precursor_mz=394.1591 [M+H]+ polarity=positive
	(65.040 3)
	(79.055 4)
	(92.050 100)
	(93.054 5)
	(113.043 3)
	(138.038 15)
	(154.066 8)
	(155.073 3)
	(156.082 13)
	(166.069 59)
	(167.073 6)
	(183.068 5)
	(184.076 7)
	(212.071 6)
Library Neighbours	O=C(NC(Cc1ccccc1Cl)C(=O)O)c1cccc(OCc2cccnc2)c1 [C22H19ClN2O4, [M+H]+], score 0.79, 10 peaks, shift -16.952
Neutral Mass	393.1511
Formula	C22H23N3O2S
Precursor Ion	C22H24N3O2S+
Rdbe	13
Smiles	O=C(NCCc1nc2c(s1)CCCC2)c1ccc(OCc2ccccn2)cc1
Instrument	Bruker timsTOF Pro 2
Collision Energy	60 eV
Ccs	205.9
